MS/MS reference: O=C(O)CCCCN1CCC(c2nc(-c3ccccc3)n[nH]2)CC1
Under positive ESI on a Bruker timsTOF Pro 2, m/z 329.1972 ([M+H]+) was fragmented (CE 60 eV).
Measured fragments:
(77.0392 0.162) / (82.0657 0.445) / (101.0602 0.149) / (104.0501 0.727) / (119.0611 0.172) / (122.0971 0.190) / (146.0723 0.504) / (158.0724 0.163) / (172.0882 1.000) / (182.1188 0.358) / (184.0880 0.687) / (186.1033 0.321) / (196.0881 0.252) / (198.1031 0.268) / (212.1191 0.510) / (227.1296 0.172)
